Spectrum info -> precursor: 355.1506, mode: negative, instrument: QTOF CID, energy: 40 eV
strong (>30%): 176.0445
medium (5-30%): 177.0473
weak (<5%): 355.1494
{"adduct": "[M-H]-", "formula": "C15H19F3N6O", "precursor_ion": "C15H18F3N6O-", "fragments": "176.0445 C6H5F3N3-", "groups": "alcohol, pyrimidine, trifluoromethyl", "smiles": "Cc1nc(NCC2CC(c3nncn3C)CC2O)cc(C(F)(F)F)n1"}
